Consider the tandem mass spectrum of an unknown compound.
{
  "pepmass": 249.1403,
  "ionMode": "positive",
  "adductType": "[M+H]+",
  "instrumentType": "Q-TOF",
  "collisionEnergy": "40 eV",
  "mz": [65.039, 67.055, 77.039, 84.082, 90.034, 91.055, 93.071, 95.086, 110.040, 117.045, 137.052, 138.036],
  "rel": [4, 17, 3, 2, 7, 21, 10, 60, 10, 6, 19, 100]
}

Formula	C14H17FN2O
Groups	alcohol, aniline nitrogen, nitrile, benzene ring, aryl fluoride
Smiles	N#Cc1c(F)cccc1NC1(CCO)CCCC1
